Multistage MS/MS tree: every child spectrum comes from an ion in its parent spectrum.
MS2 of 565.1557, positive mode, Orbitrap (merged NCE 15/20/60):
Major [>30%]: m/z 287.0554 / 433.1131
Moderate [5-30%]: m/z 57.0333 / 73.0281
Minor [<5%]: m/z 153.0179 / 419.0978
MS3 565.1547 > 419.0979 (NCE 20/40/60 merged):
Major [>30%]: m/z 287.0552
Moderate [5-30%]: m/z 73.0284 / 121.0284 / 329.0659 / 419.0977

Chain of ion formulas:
C26H29O14+ -(C6H10O4)-> C20H19O10+
Note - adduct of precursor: [M+H]+
Based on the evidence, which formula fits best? C26H28O14
What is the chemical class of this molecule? Phenylpropanoids and polyketides > Flavonoids > Flavonoid glycosides
NPClassifier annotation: Shikimates and Phenylpropanoids > Flavonoids > Flavonols
Structure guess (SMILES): CC1OC(Oc2cc(O)c3c(=O)c(OC4OCC(O)C(O)C4O)c(-c4ccc(O)cc4)oc3c2)C(O)C(O)C1O
Proper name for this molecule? Kaenpferol 3-xyloside 7-rhamnoside
